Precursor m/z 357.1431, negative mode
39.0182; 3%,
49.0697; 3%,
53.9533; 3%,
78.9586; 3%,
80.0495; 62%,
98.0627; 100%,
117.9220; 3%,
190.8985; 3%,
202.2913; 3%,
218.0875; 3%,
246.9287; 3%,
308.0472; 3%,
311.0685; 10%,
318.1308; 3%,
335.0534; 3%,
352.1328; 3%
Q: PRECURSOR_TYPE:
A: [M-H]-
Q: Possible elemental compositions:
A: C17H21F3N2O3 (-0.1 ppm), C12H27N2O8P (-0.4 ppm), C15H26F3O4P (-4.8 ppm), C12H24F2N4O4S (+4.9 ppm), C17H24F2N2O2S (-6.4 ppm); 74 CHNOPSFCl formulas within 10 ppm
Q: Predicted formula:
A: C17H21F3N2O3
Q: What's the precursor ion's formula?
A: C17H20F3N2O3-
Q: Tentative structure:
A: Cc1cccc2c1OCCC2NC(=O)N1CCOC(C(F)(F)F)C1C
Q: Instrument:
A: Bruker timsTOF Pro 2
Q: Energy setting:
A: 40 eV
Q: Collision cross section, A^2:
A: 204.1
